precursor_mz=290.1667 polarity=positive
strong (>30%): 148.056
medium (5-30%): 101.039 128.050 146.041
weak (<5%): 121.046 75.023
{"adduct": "[M+H]+", "neutral_mass": "289.1590", "formula": "C16H20FN3O", "precursor_ion": "C16H21FN3O+", "rdbe": "8", "groups": "amide; secondary amine; benzene ring; indole; piperazine; aryl fluoride", "smiles": "C1(C)(C)CNCCN1C(=O)Cc1c[nH]c2cc(F)ccc12", "instrument": "Bruker timsTOF Pro 2", "collision_energy": "60 eV", "ccs": "166.1"}
